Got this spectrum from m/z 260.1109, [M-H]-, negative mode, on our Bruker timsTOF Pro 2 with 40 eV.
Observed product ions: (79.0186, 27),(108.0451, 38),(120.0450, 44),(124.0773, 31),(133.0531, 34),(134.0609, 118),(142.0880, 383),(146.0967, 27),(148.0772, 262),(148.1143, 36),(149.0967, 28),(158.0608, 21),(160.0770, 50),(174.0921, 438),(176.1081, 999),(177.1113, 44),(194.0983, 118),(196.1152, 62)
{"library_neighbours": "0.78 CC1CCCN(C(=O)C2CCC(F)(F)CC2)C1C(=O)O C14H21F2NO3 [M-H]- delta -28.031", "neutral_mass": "261.1176", "candidate_formulas": "C12H17F2NO3 (+2.0 ppm), C9H18F3NO4 (-2.4 ppm), C10H19F4NS (+2.8 ppm), C8H16FN7S (+3.8 ppm), C10H14F3N5 (-7.5 ppm); 11 CHNOPSFCl formulas within 10 ppm", "formula": "C12H17F2NO3", "smiles": "CC1CCCN(C(=O)C2CC(F)(F)C2)C1C(=O)O", "name": "1-(3,3-difluorocyclobutanecarbonyl)-3-methylpiperidine-2-carboxylic acid"}
